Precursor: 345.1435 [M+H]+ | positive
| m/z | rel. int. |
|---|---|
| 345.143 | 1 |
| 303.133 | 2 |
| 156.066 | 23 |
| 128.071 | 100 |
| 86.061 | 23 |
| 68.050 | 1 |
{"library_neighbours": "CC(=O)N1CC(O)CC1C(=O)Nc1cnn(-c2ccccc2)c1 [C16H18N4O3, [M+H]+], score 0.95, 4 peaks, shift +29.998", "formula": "C16H19F3N2O3", "fragments": "156.066 C7H10NO3+, 128.071 C6H10NO2+, 86.061 C4H8NO+", "smiles": "CC(=O)N1CC(O)CC1C(=O)NC(c1cccc(C)c1)C(F)(F)F", "name": "(2R,4R)-1-acetyl-4-hydroxy-N-[2,2,2-trifluoro-1-(3-methylphenyl)ethyl]pyrrolidine-2-carboxamide", "instrument": "Bruker timsTOF Pro 2", "collision_energy": "20 eV"}
